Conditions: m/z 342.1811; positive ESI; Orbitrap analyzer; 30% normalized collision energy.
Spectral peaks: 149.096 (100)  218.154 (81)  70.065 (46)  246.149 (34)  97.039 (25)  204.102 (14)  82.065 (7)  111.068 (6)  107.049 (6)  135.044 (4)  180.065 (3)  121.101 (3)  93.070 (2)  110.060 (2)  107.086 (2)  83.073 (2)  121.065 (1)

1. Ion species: [M+H]+
2. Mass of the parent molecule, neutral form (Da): 341.1739
3. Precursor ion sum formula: C19H24N3O3+
4. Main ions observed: 246.149 C15H20NO2+, 218.154 C14H20NO+, 204.102 C12H14NO2+, 149.096 C10H13O+, 111.068 C6H9NO+, 97.039 C4H5N2O+, 82.065 C5H8N+, 70.065 C4H8N+
5. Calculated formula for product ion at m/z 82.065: C5H8N+
6. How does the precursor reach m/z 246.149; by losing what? C4H4N2O
7. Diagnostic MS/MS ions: 70.065 = pyrrolinium (proline/pyrrolidine immonium)
8. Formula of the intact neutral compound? C19H23N3O3
9. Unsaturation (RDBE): 10
10. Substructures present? amide, benzene ring, pyrrolidine, pyrimidine
11. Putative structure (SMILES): CC(C)c1ccc(OCC(=O)N2CCC(Oc3ncccn3)C2)cc1
